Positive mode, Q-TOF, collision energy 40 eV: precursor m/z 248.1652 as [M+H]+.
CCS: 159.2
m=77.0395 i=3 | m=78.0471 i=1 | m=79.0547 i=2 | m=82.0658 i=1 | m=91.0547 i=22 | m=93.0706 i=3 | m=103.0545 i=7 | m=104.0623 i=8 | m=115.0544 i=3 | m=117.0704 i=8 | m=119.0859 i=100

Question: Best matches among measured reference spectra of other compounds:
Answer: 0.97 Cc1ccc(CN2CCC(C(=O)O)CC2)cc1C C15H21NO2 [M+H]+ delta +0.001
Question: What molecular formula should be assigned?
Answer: C15H21NO2
Question: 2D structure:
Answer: CCc1cccc(CN2CCC(C(=O)O)CC2)c1
